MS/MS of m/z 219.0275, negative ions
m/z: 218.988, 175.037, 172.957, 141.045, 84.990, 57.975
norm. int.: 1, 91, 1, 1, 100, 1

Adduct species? [M-H]-. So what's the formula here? C9H7F3O3. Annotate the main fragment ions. 175.037 C8H6F3O-, 84.990 CF3O-. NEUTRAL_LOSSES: CO2 (carbon dioxide) to 175.037. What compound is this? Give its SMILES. O=C(O)Cc1cccc(OC(F)(F)F)c1. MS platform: Orbitrap ID-X. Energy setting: NCE 15%.
